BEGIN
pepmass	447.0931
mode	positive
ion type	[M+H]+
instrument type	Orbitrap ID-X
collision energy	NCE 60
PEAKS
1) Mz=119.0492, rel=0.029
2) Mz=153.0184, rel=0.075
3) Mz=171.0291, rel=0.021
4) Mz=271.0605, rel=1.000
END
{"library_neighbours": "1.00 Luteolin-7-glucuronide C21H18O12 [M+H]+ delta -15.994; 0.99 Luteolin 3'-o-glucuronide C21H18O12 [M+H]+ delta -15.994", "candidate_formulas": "C12H20FN4O11P (+1.8 ppm), C21H18O11 (+2.0 ppm), C20H19ClF4N2OS (+3.5 ppm), C11H24F2N2O10S2 (+4.0 ppm); 178 CHNOPSFCl formulas within 5 ppm", "formula": "C21H18O11", "precursor_ion": "C21H19O11+", "fragments": "271.0605 C15H11O5+; 153.0184 C7H5O4+", "np_class": "Shikimates and Phenylpropanoids > Flavonoids > Flavones", "groups": "carboxylic acid, phenol, alcohol, glycoside, benzene ring", "smiles": "O=C(O)C1OC(Oc2cc(O)c3c(=O)cc(-c4ccc(O)cc4)oc3c2)C(O)C(O)C1O", "name": "apigenin-7-O-glucuronide", "reported_from": "Tanacetum parthenium, Scutellaria baicalensis, Scutellaria albida, Salvia fruticosa and 59 more"}
